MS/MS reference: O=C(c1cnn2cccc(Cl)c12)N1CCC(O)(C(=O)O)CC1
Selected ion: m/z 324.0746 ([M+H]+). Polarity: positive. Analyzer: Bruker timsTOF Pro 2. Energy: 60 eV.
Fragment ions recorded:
{"ions": [[88.0184,0.02],[90.0343,0.03],[115.0296,0.08],[116.0371,0.24],[123.0003,0.03],[123.9953,0.45],[151.0063,0.53],[179.0013,1.00]]}
CCS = 169.4
